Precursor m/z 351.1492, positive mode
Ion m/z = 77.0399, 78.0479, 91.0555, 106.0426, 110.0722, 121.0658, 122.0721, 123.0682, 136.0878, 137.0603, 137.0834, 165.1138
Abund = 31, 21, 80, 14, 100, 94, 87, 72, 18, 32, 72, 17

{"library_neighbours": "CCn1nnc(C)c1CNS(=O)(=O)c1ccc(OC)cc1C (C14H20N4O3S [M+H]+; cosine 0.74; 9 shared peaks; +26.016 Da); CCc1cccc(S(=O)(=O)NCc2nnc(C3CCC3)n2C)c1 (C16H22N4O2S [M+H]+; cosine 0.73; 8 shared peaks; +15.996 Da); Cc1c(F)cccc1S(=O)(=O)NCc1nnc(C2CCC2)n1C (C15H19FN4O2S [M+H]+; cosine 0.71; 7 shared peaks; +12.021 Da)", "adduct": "[M+H]+", "candidate_formulas": "C14H16F2N8O (+1.2 ppm), C16H22N4O3S (+1.9 ppm), C12H21F2N6O2P (-3.6 ppm), C12H24F2O9 (+8.8 ppm), C16H27FO3S2 (+9.6 ppm); 72 CHNOPSFCl formulas within 10 ppm", "formula": "C16H22N4O3S", "diagnostic_ions": "77.0399 = phenyl", "smiles": "COc1ccc(S(=O)(=O)NCc2nnc(C3CCC3)n2C)c(C)c1", "instrument": "Bruker timsTOF Pro 2", "collision_energy": "60 eV", "ccs": "185.4"}
